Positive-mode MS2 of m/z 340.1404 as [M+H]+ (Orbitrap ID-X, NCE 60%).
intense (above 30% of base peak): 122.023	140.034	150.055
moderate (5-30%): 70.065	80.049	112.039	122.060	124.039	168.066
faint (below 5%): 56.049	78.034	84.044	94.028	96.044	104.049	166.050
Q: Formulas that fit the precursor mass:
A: C17H17N5O3 (0.0 ppm), C10H23ClN7O2P (-2.4 ppm), C11H23Cl2N7O (-2.9 ppm), C14H23F2NO4S (+4.5 ppm); 24 CHNOPSFCl formulas within 5 ppm
Q: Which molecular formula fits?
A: C17H17N5O3
Q: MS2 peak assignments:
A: 150.055 C8H8NO2+, 124.039 C6H6NO2+, 122.060 C7H8NO+, 122.023 C6H4NO2+, 112.039 C5H6NO2+, 80.049 C5H6N+, 70.065 C4H8N+
Q: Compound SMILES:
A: CCOc1ncccc1C(=O)N1CCC(Oc2nccnc2C#N)C1
